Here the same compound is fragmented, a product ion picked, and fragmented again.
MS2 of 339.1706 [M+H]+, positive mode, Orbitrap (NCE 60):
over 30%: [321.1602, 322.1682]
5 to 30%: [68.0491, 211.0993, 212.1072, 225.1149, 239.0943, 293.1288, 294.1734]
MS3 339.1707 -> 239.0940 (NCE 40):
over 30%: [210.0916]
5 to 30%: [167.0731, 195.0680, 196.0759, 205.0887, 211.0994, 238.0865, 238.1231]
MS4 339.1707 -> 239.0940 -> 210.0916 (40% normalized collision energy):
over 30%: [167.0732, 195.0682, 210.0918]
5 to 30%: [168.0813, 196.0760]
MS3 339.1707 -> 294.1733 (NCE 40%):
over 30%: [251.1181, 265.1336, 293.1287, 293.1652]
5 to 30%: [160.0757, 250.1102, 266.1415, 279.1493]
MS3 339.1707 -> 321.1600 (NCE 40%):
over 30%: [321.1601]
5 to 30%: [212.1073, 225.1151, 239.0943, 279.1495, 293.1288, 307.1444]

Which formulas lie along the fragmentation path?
C20H23N2O3+ -(C5H10NO)-> C15H13NO2+ -(CHO)-> C14H12NO+
C20H23N2O3+ -(CHO2)-> C19H22N2O+
C20H23N2O3+ -(H2O)-> C20H21N2O2+
1. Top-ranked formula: C20H22N2O3
2. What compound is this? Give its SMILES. COc1ccc2c(c1)N1C(=O)CC34C=CC[N+]5([O-])CCC2C(CC3)C145
